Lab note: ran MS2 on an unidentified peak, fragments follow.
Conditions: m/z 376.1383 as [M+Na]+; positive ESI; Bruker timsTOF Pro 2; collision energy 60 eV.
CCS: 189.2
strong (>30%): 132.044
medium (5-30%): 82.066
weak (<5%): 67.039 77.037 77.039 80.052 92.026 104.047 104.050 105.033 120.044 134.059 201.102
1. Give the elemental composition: C18H19N5O3
2. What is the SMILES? O=C(NC1CC1)c1noc(C2CCCN2Cc2nc3ccccc3o2)n1
